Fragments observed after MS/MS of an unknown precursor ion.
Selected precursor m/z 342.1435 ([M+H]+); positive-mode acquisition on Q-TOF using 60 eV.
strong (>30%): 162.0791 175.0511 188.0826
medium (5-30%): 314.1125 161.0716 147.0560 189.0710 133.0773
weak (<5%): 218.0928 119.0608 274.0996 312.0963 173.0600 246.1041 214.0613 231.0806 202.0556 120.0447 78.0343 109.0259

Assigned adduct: [M+H]+. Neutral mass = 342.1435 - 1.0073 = 341.1362 Da.
Formula: C16H18F3N3O2, +3.3 ppm, RDBE 8 (one of 56 candidates at 10 ppm).
The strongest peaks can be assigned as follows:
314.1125 C14H15F3N3O2+, loss of ethylene (C2H4)
218.0928 C11H12N3O2+, loss of C5H7F3
175.0511 C9H7N2O2+, loss of C7H12F3N
162.0791 C9H10N2O+, loss of C7H9F3NO
119.0608 C7H7N2+, loss of C9H12F3NO2
Our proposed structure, CN(C)c1nc2cc(C(=O)NCC3(C(F)(F)F)CCC3)ccc2o1, matches the formula C16H18F3N3O2.
